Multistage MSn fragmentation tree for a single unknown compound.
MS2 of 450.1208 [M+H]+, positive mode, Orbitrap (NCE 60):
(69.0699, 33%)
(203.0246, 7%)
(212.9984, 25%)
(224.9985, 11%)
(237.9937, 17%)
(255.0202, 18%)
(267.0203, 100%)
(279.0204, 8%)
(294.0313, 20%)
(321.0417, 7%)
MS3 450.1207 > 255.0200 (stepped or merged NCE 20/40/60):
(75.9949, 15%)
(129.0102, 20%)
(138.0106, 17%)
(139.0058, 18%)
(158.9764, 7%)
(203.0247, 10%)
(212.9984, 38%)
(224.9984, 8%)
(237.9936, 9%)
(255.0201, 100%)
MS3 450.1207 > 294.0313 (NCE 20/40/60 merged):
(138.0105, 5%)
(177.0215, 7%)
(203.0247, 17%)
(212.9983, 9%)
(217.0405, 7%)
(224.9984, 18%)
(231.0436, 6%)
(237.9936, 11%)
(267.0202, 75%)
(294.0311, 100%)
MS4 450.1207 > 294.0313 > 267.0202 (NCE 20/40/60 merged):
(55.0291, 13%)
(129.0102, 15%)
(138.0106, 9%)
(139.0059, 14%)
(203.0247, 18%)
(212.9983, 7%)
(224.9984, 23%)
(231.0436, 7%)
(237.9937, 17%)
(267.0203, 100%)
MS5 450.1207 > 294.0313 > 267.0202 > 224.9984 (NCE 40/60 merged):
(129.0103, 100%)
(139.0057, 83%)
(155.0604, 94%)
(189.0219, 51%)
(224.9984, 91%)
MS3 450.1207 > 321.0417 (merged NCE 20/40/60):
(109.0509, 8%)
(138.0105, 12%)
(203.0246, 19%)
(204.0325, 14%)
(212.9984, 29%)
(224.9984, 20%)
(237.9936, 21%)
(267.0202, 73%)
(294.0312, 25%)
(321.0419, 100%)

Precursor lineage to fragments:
C19H22Cl2N7O2+ -(C9H13N3O2)-> C10H9Cl2N4+
C19H22Cl2N7O2+ -(C6H11NO2)-> C13H11Cl2N6+
Formula	C19H21Cl2N7O2
Smiles	O=C(CCCCCn1cc(Nc2ncc(Cl)c(Nc3ccc(Cl)cc3)n2)cn1)NO
Name	JAK/HDAC-IN-1
